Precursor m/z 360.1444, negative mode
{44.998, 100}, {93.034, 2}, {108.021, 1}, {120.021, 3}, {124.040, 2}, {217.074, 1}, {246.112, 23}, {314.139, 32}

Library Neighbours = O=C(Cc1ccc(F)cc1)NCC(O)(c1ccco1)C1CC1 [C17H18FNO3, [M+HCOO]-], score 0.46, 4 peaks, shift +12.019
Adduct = [M+HCOO]-
Formula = C18H21NO4
Smiles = CCOc1ccc(C(=O)NCC(O)(c2ccco2)C2CC2)cc1
Instrument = Orbitrap ID-X
Collision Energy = merged NCE 15/20/60
